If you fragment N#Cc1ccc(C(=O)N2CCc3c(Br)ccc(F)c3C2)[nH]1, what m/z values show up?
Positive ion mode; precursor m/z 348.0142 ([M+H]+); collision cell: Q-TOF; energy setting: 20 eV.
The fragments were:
119.024 14 C6H3N2O+
134.053 4 C9H7F+
177.059 25 C10H8FNO+
200.972 2 C8H7BrF+
214.968 2
229.998 96 C9H10BrFN+
255.978 19 C10H8BrFNO+
348.015 100 C15H12BrFN3O+
